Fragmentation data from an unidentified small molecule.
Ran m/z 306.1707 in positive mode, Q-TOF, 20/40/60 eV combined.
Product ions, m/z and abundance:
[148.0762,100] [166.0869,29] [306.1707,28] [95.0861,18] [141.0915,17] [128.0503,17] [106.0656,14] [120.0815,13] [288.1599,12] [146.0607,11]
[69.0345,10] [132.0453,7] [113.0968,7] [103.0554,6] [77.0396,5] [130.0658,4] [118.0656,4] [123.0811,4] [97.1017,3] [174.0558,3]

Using [M+H]+, the arithmetic 306.1707 - 1.0073 gives 305.1634 Da for M.
A 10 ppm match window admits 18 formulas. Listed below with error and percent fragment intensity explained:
C17H23NO4 +2.3 ppm, 93%
C15H20FN5O -5.8 ppm, 75%
C7H22ClF2N9 -6.7 ppm, 50%
C17H24ClN3 -8.0 ppm, 68%
m/z 174.0558 is explained by C17H23NO4 as C10H8NO2+; no subformula of C15H20FN5O matches it.
Highest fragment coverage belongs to C17H23NO4, which deviates by +2.3 ppm and has RDBE 7.
Observed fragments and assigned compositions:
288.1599 C17H22NO3+, loss of water (H2O)
166.0869 C9H12NO2+, loss of C8H12O2
148.0762 C9H10NO+, loss of C8H14O3
146.0607 C9H8NO+, loss of C8H16O3
141.0915 C8H13O2+, loss of C9H11NO2
128.0503 C9H6N+, loss of C8H18O4
120.0815 C8H10N+, loss of C9H14O4
106.0656 C7H8N+, loss of C10H16O4
95.0861 C7H11+, loss of C10H13NO4
Product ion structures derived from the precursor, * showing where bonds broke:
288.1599 *C(=O)CCc1cccc(NC(=O)C2CCOC2C(C)C)c1
166.0869 *Nc1cccc(CCC(=O)O)c1
141.0915 *C(=O)C1CCOC1C(C)C
120.0815 *CCc1cccc(N*)c1
Annotation: CC(C)C1OCCC1C(=O)Nc1cccc(CCC(=O)O)c1, C17H23NO4
